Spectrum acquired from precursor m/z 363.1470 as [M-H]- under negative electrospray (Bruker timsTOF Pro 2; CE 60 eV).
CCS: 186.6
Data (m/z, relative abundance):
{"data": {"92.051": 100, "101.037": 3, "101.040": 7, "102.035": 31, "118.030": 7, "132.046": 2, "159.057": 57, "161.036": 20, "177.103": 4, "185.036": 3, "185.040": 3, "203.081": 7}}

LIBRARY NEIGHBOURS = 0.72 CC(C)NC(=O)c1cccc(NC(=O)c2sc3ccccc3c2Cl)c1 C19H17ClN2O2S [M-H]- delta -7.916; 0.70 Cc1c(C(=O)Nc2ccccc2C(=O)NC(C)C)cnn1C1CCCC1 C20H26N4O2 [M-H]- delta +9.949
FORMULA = C20H20N4O3
FRAGMENTS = 159.057 C9H7N2O-, 102.035 C7H4N-, 92.051 C6H6N-
NAME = 2-[2-(4-oxo-3,4-dihydrophthalazin-1-yl)acetamido]-N-propylbenzamide
SMILES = CCCNC(=O)c1ccccc1NC(=O)Cc1n[nH]c(=O)c2ccccc12
